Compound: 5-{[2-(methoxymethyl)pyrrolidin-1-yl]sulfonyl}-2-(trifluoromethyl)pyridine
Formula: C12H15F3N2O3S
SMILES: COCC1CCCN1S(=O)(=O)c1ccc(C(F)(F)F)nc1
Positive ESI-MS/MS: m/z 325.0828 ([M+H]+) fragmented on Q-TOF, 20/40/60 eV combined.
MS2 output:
[
82.0654/16.1 "C5H8N+"
83.0728/9.1 "C5H9N+"
101.0204/11.0
114.0922/51.2 "C6H12NO+"
128.0315/24.8
136.0373/7.9
146.0221/46.9 "C6H3F3N+"
164.0324/8.4
211.9992/7.2 "C6H5F3NO2S+"
239.0099/13.8 "C7H6F3N2O2S+"
293.0571/100.0 "C11H12F3N2O2S+"
325.0836/17.2 "C12H16F3N2O3S+"
]
CCS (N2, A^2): 163.7
